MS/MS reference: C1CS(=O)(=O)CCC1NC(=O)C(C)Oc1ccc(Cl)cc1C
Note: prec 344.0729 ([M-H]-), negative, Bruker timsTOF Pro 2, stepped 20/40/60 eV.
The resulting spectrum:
strong (>30%): 344.073 [C15H19ClNO4S-] 141.012 [C7H6ClO-]
medium (5-30%): 272.056 173.069 160.957
Ion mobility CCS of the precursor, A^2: 187.7
